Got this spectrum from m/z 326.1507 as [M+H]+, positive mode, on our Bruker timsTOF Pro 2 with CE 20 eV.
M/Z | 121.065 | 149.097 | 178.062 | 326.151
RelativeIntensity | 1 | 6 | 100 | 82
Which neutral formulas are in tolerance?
C18H19N3O3 (+2.4 ppm), C15H26ClF2NS (-2.6 ppm), C16H24NO4P (-2.7 ppm), C15H23N3O3S (-8.0 ppm), C8H20ClF4N7 (+9.0 ppm); 39 CHNOPSFCl formulas within 10 ppm
Best-fit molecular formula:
C18H19N3O3
Identify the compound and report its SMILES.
COc1ccc(C(C)COC(=O)c2cnc3c(c2)ncn3C)cc1
